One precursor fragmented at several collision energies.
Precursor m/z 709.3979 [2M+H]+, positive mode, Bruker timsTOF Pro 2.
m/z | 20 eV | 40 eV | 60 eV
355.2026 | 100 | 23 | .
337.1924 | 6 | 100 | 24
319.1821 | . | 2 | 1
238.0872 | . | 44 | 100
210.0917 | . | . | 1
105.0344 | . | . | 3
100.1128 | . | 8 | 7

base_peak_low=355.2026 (C21H27N2O3+); base_peak_high=238.0872 (C15H12NO2+)
Fragments	355.2026 C21H27N2O3+, 337.1924 C21H25N2O2+, 238.0872 C15H12NO2+
Formula	C21H26N2O3
Smiles	CCN(CC(C)(C)O)C(=O)c1ccc(C)c(NC(=O)c2ccccc2)c1
